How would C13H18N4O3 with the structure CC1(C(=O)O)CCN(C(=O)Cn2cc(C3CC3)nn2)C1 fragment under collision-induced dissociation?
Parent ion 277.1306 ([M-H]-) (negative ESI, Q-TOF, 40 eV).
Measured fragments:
m/z	Intensity	assignment
108.057	116	C5H6N3-
122.072	41	C6H8N3-
128.072	999	C6H10NO2-
137.073	484
CCS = 167.4
